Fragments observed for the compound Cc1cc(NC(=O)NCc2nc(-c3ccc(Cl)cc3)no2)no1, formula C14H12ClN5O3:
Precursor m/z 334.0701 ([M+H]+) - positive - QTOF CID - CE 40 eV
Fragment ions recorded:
69.9925 <100>, 83.0240 <55>, 99.0558 <60>, 125.0350 <1000>, 153.0222 <199>, 154.0613 <44>, 179.0013 <33>
CCS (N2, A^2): 177.8
